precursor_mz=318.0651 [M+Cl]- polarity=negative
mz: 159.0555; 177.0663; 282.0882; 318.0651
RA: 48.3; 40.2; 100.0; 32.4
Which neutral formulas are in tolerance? C15H13N3O3 (0.0 ppm), C8H19ClN5O2P (-2.8 ppm), C11H17F3NO2P (+2.8 ppm), C10H16F3N3OS (-3.2 ppm), C9H19Cl2N5O (-3.4 ppm); 15 CHNOPSFCl formulas within 5 ppm. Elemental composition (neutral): C15H13N3O3. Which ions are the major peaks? 282.0882 C15H12N3O3-, 177.0663 C9H9N2O2-. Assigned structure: c12ccccc1C(=O)N(C)C(c1ccc([N+](=O)[O-])cc1)N2. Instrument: Orbitrap ID-X. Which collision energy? NCE 15.
